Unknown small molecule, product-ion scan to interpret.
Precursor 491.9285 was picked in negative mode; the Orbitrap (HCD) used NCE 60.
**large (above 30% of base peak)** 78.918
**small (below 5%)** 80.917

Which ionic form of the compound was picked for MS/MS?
[M+HCOO]-
Note: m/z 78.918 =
Br-
Fingerprint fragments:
78.918 = bromide
Assigned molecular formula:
C9H16Br2N5O4P
Suggested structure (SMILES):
Cn1c(COP(=O)(NCCBr)NCCBr)cnc1[N+](=O)[O-]
Name:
evofosfamide
